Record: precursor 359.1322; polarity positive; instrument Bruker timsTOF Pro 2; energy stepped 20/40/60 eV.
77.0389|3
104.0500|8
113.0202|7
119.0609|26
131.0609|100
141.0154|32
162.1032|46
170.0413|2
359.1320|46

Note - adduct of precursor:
[M+H]+
Possible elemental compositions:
C13H19F5N4S (-0.4 ppm), C18H16F2N4O2 (+2.2 ppm), C12H26N2O6S2 (+4.7 ppm), C17H20F2O6 (+5.9 ppm), C15H20F2N4O2S (-7.2 ppm); 92 CHNOPSFCl formulas within 10 ppm
State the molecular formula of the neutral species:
C18H16F2N4O2
Putative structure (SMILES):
CN(Cc1nc2ccccc2[nH]1)C(=O)CNC(=O)c1cc(F)cc(F)c1
Structure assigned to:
N-[(1H-1,3-benzodiazol-2-yl)methyl]-2-[(3,5-difluorophenyl)formamido]-N-methylacetamide
